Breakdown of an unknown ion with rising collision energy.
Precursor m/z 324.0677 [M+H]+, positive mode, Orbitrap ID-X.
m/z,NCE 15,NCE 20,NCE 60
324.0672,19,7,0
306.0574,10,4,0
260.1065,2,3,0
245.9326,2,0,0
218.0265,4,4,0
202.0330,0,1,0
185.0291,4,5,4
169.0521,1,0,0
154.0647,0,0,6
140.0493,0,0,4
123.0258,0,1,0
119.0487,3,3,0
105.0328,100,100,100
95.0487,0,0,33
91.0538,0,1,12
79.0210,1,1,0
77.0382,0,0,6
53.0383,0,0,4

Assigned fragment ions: 306.0574 C18H12NO2S+; 105.0328 C7H5O+; 91.0538 C7H7+
Elemental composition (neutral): C18H13NO3S
What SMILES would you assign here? O=C(CN1c2cccc3cccc(c23)S1(=O)=O)c1ccccc1
